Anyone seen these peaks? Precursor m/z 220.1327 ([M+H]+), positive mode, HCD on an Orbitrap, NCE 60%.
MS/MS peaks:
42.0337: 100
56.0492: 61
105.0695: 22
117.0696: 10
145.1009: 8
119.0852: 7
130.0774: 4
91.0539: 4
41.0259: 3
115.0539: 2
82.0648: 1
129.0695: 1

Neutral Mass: 219.1259
Formula: C13H17NO2
Groups: carboxylic acid, secondary amine, benzene ring, piperidine
Smiles: Cc1ccc(C2(C(=O)O)CCNCC2)cc1
